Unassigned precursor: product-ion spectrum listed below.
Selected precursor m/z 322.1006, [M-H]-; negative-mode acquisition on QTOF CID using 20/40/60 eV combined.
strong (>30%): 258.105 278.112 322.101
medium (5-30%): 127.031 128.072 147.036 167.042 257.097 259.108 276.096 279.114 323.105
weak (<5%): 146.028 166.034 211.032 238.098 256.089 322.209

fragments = 278.112 C14H14F2N3O-, 276.096 C14H12F2N3O-, 258.105 C14H13FN3O-, 128.072 C6H10NO2-, 127.031 C8H3N2-
formula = C15H15F2N3O3
rdbe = 9
smiles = c12ccc(C(=O)N3CCCCC3C(=O)O)cc1nc(C(F)F)[nH]2
